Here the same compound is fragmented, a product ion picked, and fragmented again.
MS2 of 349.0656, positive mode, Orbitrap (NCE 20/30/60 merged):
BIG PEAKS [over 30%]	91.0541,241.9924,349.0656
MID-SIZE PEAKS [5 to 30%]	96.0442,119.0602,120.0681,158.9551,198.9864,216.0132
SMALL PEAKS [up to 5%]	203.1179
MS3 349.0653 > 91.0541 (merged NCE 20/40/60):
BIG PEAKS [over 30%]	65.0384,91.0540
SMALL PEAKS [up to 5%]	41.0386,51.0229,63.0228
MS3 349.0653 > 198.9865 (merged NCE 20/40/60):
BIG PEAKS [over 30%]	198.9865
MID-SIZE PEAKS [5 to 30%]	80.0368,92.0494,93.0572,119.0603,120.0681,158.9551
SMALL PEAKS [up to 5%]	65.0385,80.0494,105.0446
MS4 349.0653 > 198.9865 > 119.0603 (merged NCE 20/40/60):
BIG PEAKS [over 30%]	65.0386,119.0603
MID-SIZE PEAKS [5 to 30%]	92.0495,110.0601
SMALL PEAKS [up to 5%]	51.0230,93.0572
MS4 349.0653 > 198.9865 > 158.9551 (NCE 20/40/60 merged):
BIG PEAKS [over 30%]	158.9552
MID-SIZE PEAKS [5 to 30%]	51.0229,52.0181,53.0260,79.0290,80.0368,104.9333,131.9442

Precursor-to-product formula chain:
C15H18BrN4O+ -(C8H11BrN4O)-> C7H7+
C15H18BrN4O+ -(C8H10N2O)-> C7H8BrN2+ -(BrH)-> C7H7N2+
C15H18BrN4O+ -(C8H10N2O)-> C7H8BrN2+ -(C3H4)-> C4H4BrN2+
Name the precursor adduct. [M+H]+. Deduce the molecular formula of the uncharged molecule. C15H17BrN4O. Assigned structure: O=C(NCc1ccccc1)N1CC(Cn2cc(Br)cn2)C1.
